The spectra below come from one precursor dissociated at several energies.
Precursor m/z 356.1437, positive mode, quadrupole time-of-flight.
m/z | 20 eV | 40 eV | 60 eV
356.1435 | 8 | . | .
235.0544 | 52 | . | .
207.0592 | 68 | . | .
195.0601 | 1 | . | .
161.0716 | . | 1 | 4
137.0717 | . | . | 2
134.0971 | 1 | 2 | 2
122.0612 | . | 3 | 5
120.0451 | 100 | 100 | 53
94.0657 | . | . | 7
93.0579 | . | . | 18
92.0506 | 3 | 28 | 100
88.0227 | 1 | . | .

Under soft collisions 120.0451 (C7H6NO+) leads; under hard collisions 92.0506 (C6H6N+) leads.
Which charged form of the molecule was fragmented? [M+H]+
Main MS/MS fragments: 207.0592 C10H11N2OS+, 120.0451 C7H6NO+, 93.0579 C6H7N+, 92.0506 C6H6N+
Proposed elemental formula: C19H21N3O2S
Predicted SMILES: Cc1ccc(C(=O)N2CSCC2C(=O)Nc2ccc(C)c(C)c2)cn1
Which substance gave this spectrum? N-(3,4-dimethylphenyl)-3-(6-methylpyridine-3-carbonyl)-1,3-thiazolidine-4-carboxamide
